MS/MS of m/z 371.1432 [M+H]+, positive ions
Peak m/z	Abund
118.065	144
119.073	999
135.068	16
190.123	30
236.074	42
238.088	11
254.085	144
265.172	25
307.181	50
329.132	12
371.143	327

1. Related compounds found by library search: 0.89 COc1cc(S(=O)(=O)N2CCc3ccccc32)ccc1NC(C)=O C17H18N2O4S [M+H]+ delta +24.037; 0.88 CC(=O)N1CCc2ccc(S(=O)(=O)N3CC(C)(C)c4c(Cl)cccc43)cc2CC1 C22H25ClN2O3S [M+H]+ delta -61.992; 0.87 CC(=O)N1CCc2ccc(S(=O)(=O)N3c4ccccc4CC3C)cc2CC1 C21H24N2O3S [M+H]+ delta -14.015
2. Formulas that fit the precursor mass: C20H22N2O3S (+2.2 ppm), C13H16F6N6 (+5.0 ppm), C17H26N2O3S2 (-6.9 ppm), C11H21F2N6O4P (+7.9 ppm); 105 CHNOPSFCl formulas within 10 ppm
3. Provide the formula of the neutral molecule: C20H22N2O3S
4. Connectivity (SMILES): c1cccc2c1CCN2S(=O)(=O)c1ccc2c(c1)CCN(C(C)=O)CC2
5. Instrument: Bruker timsTOF Pro 2
6. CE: 20 eV
7. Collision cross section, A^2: 176.2
